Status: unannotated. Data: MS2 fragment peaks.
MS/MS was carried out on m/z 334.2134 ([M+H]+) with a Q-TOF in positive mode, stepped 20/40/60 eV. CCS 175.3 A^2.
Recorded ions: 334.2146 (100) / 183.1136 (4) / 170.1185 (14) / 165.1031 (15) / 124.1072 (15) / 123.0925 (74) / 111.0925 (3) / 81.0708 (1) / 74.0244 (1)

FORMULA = C18H27N3O3
SMILES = Cc1nn(C)c(C)c1CCC(=O)N1C(C(=O)O)CC2CCCCC21
